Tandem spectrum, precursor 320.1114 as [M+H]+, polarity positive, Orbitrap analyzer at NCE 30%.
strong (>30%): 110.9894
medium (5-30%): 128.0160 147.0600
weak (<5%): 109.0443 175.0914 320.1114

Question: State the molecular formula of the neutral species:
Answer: C17H18FNO2S
Question: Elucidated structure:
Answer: O=C(NCC1(c2ccc(F)cc2)CCOCC1)c1ccsc1
